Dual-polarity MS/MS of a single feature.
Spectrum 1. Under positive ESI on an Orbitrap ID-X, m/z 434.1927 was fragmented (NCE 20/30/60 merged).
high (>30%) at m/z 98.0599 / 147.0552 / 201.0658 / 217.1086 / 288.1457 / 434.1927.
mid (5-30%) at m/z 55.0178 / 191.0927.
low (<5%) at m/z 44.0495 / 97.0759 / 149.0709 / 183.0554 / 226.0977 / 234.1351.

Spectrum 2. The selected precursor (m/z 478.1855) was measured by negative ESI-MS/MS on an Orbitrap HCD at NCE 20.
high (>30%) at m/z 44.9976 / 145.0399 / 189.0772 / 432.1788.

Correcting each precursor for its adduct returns 433.1854 from 434.1927 as [M+H]+; 433.1873 from 478.1855 as [M+HCOO]-.
So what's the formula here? C22H23N7O3. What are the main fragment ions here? from the [M+HCOO]- precursor, 432.1788 C22H22N7O3-. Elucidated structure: Cc1cc(C)n(-c2ccc(=O)n(CCNC(=O)CCn3cnc4ccccc4c3=O)n2)n1.
